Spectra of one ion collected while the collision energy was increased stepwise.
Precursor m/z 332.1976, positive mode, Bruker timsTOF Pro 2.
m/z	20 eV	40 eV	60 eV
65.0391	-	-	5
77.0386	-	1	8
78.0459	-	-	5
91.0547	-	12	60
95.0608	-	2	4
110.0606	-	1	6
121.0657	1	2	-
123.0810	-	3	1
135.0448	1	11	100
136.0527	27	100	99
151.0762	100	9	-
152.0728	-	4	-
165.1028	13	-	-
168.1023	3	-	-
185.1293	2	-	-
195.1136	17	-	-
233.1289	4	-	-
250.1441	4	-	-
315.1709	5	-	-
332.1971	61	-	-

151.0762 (C9H11O2+) rules the low-energy spectrum, and 135.0448 (C8H7O2+) rules the high-energy one.
ADDUCT: [M+H]+
FRAGMENTS: 165.1028 C9H13N2O+; 151.0762 C9H11O2+; 135.0448 C8H7O2+; 91.0547 C7H7+
FORMULA: C18H25N3O3
SMILES: COc1cccc(CNC2CCCOC2c2cnn(C)c2)c1OC
NAME: (2R,3S)-N-[(2,3-dimethoxyphenyl)methyl]-2-(1-methyl-1H-pyrazol-4-yl)oxan-3-amine
